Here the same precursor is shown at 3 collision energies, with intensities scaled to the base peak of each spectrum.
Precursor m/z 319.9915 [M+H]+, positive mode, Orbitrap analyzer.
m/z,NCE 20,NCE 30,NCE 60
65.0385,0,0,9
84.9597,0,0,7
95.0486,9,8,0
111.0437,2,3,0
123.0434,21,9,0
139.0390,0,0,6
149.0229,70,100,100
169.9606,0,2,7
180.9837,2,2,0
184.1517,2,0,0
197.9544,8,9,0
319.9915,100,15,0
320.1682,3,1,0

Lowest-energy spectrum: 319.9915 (C14H11BrNO3+) on top. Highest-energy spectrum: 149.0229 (C8H5O3+) on top.
{"fragments": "149.0229 C8H5O3+, 123.0434 C7H7O2+", "formula": "C14H10BrNO3", "smiles": "O=C(Nc1cccc(Br)c1)c1ccc2c(c1)OCO2"}
